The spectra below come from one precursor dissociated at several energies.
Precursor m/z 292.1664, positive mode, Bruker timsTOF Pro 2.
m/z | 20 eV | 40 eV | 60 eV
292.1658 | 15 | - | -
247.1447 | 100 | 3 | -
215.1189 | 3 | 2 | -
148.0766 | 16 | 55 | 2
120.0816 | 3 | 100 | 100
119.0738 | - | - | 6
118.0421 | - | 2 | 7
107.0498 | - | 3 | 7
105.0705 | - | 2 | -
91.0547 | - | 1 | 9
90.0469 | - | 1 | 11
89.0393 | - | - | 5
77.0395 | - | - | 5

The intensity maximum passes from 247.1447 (C14H19N2O2+) at low energy to 120.0816 (C8H10N+) at high energy.
{"adduct": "[M+H]+", "fragments": "247.1447 C14H19N2O2+, 148.0766 C9H10NO+, 120.0816 C8H10N+, 90.0469 C7H6+", "formula": "C15H21N3O3", "smiles": "CNC(=O)c1ccc(CN2CC(OC)CC2C(N)=O)cc1"}
